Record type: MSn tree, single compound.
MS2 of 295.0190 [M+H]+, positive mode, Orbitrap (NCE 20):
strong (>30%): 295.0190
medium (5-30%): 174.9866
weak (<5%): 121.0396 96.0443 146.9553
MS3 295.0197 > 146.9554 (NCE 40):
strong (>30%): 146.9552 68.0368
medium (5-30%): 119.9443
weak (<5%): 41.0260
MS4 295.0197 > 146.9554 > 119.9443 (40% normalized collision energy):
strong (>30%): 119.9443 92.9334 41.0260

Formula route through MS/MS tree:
C11H12BrN4O+ -(C8H8N2O)-> C3H4BrN2+ -(CHN)-> C2H3BrN+
Formula	C11H11BrN4O
Smiles	CCn1cc(Br)c(C(=O)Nc2cccnc2)n1
